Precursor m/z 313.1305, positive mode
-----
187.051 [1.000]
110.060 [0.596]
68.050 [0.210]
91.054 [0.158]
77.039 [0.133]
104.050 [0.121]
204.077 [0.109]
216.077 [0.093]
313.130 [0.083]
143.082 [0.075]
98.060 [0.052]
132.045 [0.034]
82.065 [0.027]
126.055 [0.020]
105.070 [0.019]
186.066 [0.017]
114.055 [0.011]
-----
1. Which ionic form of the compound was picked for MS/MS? [M+H]+
2. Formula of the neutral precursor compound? C16H16N4O3
3. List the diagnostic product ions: 77.039 = phenyl
4. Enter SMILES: Cc1noc(C)c1CNC(=O)c1nn(-c2ccccc2)cc1O
5. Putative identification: N-[(3,5-dimethyl-1,2-oxazol-4-yl)methyl]-4-hydroxy-1-phenyl-1H-pyrazole-3-carboxamide
6. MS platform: Bruker timsTOF Pro 2
7. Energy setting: 20/40/60 eV combined
8. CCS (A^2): 182.0
